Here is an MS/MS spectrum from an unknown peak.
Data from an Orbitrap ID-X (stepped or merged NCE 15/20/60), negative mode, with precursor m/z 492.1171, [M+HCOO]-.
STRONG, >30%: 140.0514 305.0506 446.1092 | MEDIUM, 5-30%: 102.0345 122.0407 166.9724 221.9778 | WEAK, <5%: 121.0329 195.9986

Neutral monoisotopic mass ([M+HCOO]-): 492.1171 - 44.9982 = 447.1189 Da
Of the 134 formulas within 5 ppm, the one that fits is C22H23ClFN3O2S (+1.2 ppm, RDBE 12).
Main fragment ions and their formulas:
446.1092 C22H22ClFN3O2S-, loss of formic acid from the adduct (CH2O2)
140.0514 C7H7FNO-, loss of C16H17ClN2O3S
122.0407 C7H5FN-, loss of C16H19ClN2O4S
102.0345 C7H4N-, loss of C16H20ClFN2O4S
Fragment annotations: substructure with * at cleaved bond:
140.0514 *Nc1ccc(CO)c(F)c1
122.0407 *Cc1ccc(N*)cc1F
Identified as CC(C)(C)c1nc(-c2cccc(Cl)c2)c(CNC(=O)Nc2ccc(CO)c(F)c2)s1 (molecular formula C22H23ClFN3O2S).
